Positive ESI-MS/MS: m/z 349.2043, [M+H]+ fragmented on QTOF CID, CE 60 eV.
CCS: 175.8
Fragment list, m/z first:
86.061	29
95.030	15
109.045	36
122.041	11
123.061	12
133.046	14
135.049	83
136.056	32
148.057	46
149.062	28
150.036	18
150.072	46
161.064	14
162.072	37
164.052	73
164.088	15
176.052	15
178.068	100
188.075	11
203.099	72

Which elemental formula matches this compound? C18H25FN4O2
Tentative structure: CN1CCN(c2ccc(F)cc2C(=O)NCCC2CCC(=O)N2)CC1
